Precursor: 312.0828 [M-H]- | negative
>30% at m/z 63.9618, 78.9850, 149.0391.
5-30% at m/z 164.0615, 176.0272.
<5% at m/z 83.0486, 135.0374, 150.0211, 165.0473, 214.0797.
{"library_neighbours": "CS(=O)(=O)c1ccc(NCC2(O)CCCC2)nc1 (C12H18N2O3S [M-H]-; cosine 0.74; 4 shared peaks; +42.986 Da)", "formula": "C13H16FN3O3S", "fragments": "176.0272 C8H3FN3O-, 164.0615 C8H7FN3-, 78.9850 CH3O2S-, 63.9618 O2S-", "rdbe": "7", "groups": "amide, sulfone, benzene ring, imidazole, aryl fluoride", "smiles": "c1c(F)ccc2c1nc(NC(=O)C(C)CS(C)(=O)=O)n2C", "instrument": "Bruker timsTOF Pro 2", "collision_energy": "60 eV", "ccs": "169.5"}
